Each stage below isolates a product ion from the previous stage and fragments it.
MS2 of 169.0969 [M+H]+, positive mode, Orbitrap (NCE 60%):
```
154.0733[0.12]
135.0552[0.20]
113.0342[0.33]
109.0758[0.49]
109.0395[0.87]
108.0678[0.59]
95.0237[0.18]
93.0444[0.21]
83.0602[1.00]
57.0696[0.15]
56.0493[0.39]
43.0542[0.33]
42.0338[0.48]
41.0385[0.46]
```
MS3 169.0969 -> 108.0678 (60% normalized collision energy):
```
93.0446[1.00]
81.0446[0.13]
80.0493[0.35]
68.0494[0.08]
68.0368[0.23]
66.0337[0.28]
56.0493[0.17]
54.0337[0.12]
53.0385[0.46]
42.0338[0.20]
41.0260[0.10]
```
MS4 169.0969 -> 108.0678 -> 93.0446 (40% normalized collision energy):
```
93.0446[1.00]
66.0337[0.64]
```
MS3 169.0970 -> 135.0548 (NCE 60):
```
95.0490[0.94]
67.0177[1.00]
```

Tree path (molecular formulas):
C8H13N2O2+ -(C2H5O2)-> C6H8N2+ -(CH3)-> C5H5N2+
C8H13N2O2+ -(CH6O)-> C7H7N2O+
formula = C8H12N2O2
smiles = Cc1[nH]nc(C(C)C)c1C(=O)O
